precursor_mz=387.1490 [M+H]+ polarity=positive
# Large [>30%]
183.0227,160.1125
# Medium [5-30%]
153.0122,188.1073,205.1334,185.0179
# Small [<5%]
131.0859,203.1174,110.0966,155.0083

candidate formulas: C19H22N4O3S (+1.2 ppm), C11H23F5N4O3S (+1.6 ppm), C15H27FO8S (+1.7 ppm); 120 CHNOPSFCl formulas within 10 ppm
formula: C19H22N4O3S
rdbe: 11
smiles: NC(=O)C1(c2ccccc2)CCN(C(=O)Nc2nc3c(s2)COCC3)CC1
instrument: Bruker timsTOF Pro 2
collision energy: 40 eV
ccs: 195.5
